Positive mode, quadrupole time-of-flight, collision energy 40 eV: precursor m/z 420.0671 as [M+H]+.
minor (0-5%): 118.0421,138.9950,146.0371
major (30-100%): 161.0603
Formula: C20H18ClNO5S
Fragments: 161.0603 C10H9O2+
Smiles: c1ccc(OC)c2oc(CNC(=O)C3(S(=O)(=O)c4ccc(Cl)cc4)CC3)cc12
